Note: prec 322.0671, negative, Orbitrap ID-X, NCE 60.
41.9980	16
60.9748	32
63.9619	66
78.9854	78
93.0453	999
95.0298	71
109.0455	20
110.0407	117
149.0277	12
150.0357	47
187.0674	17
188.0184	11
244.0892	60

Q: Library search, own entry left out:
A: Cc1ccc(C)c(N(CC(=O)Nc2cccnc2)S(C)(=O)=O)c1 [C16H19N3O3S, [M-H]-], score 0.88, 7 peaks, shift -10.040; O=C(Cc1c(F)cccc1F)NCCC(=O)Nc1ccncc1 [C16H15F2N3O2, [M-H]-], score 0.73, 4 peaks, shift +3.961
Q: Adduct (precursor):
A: [M-H]-
Q: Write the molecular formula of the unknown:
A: C14H14FN3O3S
Q: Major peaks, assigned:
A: 110.0407 C6H5FN-, 95.0298 C6H4F-, 93.0453 C5H5N2-, 78.9854 CH3O2S-, 63.9619 O2S-
Q: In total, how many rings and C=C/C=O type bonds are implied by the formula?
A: 9
Q: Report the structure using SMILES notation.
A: CS(=O)(=O)N(CC(=O)Nc1cccnc1)c1cccc(F)c1
Q: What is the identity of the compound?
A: 2-[3-fluoro(methylsulfonyl)anilino]-N-(3-pyridinyl)acetamide
